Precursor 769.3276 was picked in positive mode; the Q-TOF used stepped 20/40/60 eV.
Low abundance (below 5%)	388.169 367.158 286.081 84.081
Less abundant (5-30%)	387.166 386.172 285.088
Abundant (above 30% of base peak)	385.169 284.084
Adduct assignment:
[2M+H]+
Exact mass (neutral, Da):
384.1605
What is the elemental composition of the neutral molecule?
C22H25ClN2O2
Fragmentation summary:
385.169 C22H26ClN2O2+; 284.084 C17H15ClNO+
Identified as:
1-(3-{[3-(2-chlorophenyl)cyclobutyl]amino}benzoyl)piperidin-3-ol
Please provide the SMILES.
O=C(c1cccc(NC2CC(c3ccccc3Cl)C2)c1)N1CCCC(O)C1
